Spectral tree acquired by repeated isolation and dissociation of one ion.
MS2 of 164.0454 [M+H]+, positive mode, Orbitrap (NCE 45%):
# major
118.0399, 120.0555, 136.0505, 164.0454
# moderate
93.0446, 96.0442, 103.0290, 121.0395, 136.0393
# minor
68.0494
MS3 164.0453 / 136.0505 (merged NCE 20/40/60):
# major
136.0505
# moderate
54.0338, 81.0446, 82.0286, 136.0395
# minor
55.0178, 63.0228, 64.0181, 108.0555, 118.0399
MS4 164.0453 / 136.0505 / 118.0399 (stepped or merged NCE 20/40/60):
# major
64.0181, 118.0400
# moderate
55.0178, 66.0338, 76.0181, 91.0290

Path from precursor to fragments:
C7H6N3O2+, minus CO gives C6H6N3O+, minus H2O gives C6H4N3+
Elemental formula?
C7H5N3O2
Which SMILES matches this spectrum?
O=C(O)c1cnc2nc[nH]c2c1
Putative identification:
3H-IMIDAZO[4,5-B]PYRIDINE-6-CARBOXYLIC ACID
